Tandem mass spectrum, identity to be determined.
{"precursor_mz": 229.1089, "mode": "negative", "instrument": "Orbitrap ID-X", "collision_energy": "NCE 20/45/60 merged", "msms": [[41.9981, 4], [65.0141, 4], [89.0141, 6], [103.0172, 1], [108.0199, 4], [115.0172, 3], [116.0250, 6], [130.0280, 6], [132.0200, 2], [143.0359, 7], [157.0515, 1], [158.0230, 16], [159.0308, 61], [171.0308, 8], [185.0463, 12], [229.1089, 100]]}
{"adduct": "[M-H]-", "neutral_mass": "230.1168", "precursor_ion": "C12H13N4O-", "fragments": "185.0463 C9H5N4O-, 159.0308 C7H3N4O-, 158.0230 C7H2N4O-", "diagnostic_ions": "41.9981 = cyanate", "formula": "C12H14N4O", "rdbe": "8", "class": "Imidazopyrazines", "groups": "imidazole; alkyne", "name": "Tirasemtiv", "smiles": "C#Cc1cnc2[nH]c(=O)n(C(CC)CC)c2n1"}
